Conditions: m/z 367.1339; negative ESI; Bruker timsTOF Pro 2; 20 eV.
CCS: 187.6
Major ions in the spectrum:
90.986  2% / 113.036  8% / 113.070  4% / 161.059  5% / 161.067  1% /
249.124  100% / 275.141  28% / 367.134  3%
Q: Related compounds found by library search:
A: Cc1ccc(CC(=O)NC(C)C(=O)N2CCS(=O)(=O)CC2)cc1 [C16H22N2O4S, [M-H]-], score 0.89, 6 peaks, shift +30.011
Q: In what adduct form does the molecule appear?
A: [M-H]-
Q: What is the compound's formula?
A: C17H24N2O5S
Q: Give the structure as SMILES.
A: COc1cc(CC(=O)NC(C)C(=O)N2CCS(=O)(=O)CC2)ccc1C
Q: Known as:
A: N-[1-(1,1-dioxo-1lambda6-thiomorpholin-4-yl)-1-oxopropan-2-yl]-2-(3-methoxy-4-methylphenyl)acetamide
